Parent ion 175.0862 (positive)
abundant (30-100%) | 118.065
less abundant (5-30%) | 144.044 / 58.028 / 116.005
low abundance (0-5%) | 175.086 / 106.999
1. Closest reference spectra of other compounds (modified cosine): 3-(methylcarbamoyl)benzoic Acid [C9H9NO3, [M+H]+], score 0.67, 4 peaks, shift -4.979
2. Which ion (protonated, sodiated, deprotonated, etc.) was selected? [M+H]+
3. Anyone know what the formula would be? C10H10N2O
4. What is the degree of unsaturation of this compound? 7
5. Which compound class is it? Organoheterocyclic compounds / Indoles and derivatives
6. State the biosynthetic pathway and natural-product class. Alkaloids / Tryptophan alkaloids / Simple indole alkaloids
7. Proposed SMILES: CNC(=O)c1cc2ccccc2[nH]1
8. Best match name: N-methyl-1H-indole-2-carboxamide
9. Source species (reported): Neosartorya pseudofischeri, Aspergillus fischeri
10. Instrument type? Orbitrap ID-X
11. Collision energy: 20% (normalized)
